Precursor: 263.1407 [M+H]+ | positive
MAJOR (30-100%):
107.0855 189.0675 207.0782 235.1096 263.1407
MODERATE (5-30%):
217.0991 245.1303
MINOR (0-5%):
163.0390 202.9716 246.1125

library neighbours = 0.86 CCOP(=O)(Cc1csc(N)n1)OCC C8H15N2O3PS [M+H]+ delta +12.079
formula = C12H23O4P
fragments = 235.1096 C10H20O4P+, 217.0991 C10H18O3P+, 207.0782 C8H16O4P+, 189.0675 C8H14O3P+, 107.0855 C8H11+
groups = ketone
smiles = O(CC)P(=O)(CC(=O)C1CCCCC1)OCC
instrument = Orbitrap ID-X
collision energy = NCE 20
